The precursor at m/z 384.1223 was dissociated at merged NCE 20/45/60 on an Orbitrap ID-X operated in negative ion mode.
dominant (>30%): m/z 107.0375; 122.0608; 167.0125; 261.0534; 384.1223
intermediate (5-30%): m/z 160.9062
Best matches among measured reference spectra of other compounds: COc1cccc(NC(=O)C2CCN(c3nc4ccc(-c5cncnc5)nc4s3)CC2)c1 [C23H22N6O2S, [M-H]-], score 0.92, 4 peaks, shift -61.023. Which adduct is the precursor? [M-H]-. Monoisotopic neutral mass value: 385.1306. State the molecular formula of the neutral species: C19H20ClN5O2. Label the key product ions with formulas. 167.0125 C6H4ClN4-; 122.0608 C7H8NO-. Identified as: 1-{8-CHLORO-[1,2,4]TRIAZOLO[4,3-A]PYRIDIN-3-YL}-N-(3-METHOXYPHENYL)PIPERIDINE-4-CARBOXAMIDE. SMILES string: COc1cccc(NC(=O)C2CCN(c3nnc4c(Cl)cccn34)CC2)c1.
